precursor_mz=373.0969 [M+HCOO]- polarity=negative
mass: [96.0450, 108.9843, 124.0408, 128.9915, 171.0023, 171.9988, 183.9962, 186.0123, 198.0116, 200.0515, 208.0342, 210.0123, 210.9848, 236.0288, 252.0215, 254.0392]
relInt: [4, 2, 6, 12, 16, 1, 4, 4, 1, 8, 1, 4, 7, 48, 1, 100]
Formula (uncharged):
C15H18ClFN2O3
Give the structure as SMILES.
CNC(=O)CC1(O)CCCN(C(=O)c2ccc(Cl)c(F)c2)C1
Instrument:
Bruker timsTOF Pro 2
Which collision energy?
40 eV
Collision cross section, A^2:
180.4
